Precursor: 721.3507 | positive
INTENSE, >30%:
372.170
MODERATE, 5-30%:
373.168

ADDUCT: [2M+Na]+
FORMULA: C21H23N3O2
INSTRUMENT: Bruker timsTOF Pro 2
COLLISION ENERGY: 40 eV
